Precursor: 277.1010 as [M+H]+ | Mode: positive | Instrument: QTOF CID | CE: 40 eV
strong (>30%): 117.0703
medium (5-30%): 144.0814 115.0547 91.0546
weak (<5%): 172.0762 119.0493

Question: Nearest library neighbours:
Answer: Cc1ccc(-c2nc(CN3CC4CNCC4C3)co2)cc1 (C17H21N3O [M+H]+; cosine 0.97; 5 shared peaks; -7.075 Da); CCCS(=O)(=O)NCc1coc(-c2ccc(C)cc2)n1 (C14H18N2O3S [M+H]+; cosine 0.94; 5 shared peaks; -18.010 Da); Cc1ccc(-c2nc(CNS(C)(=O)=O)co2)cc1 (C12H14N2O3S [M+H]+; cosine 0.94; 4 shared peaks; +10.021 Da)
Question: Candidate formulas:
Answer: C14H16N2O2S (+1.7 ppm), C19H13FO (-4.8 ppm), C9H17ClN6S (+4.8 ppm), C7H13FN8OS (+7.3 ppm); 36 CHNOPSFCl formulas within 10 ppm
Question: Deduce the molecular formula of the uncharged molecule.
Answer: C14H16N2O2S
Question: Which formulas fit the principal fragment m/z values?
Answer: 144.0814 C10H10N+; 91.0546 C7H7+
Question: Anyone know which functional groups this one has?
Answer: amide, thioether, benzene ring
Question: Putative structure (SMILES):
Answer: CNC(=O)CSCc1coc(-c2ccc(C)cc2)n1
